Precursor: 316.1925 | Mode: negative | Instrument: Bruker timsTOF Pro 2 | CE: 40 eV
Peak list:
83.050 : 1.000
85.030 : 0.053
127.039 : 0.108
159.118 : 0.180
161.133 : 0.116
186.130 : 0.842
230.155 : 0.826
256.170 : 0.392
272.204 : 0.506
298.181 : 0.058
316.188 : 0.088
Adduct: [M-H]-
Neutral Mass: 317.1991
Precursor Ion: C19H26NO3-
Fragments: 272.204 C18H26NO-, 256.170 C17H22NO-, 230.155 C15H20NO-, 186.130 C13H16N-, 83.050 C5H7O-
Neutral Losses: CO2 (carbon dioxide) to 272.204; C2H4O2 (acetic acid) to 256.170
Formula: C19H27NO3
Rdbe: 7
Groups: carboxylic acid; amide; benzene ring
Smiles: CC(CC(=O)O)CC(=O)N1CCc2ccc(C(C)(C)C)cc2C1
